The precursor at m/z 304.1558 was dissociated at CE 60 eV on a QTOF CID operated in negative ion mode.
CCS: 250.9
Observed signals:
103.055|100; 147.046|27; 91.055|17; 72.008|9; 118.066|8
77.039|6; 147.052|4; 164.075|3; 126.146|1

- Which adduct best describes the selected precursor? [M-H]-
- Exact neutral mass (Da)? 305.1627
- What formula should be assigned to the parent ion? C17H22NO4-
- How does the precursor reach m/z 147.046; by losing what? C8H15NO2
- Which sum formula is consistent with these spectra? C17H23NO4
- Write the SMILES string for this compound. CC1CCC(CCC(=O)NC(Cc2ccccc2)C(=O)O)O1
